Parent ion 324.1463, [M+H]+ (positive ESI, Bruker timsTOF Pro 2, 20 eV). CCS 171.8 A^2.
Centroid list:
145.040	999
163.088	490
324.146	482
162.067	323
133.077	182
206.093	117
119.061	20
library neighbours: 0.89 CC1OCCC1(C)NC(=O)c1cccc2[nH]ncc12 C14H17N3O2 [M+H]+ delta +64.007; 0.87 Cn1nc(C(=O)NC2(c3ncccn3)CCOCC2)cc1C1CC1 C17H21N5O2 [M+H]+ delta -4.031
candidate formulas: C14H18FN5O3 (-1.1 ppm), C17H17N5O2 (+2.5 ppm), C15H22N3O3P (-2.6 ppm), C13H25NO6S (-3.8 ppm), C11H22ClN5O4 (+9.3 ppm); 35 CHNOPSFCl formulas within 10 ppm
formula: C17H17N5O2
groups: amide; pyrimidine
smiles: O=C(NC1(c2ncccn2)CCOCC1)c1ccc2cccnn12
name: N-[4-(pyrimidin-2-yl)oxan-4-yl]pyrrolo[1,2-b]pyridazine-7-carboxamide
